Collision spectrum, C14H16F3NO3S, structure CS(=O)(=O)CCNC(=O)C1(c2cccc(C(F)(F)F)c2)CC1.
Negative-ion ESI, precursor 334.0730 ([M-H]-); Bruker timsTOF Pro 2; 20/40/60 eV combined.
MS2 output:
moz = 78.986 rel = 100
moz = 334.073 rel = 83
moz = 93.002 rel = 38
moz = 63.963 rel = 30
moz = 77.978 rel = 12
moz = 228.064 rel = 6
moz = 148.007 rel = 4
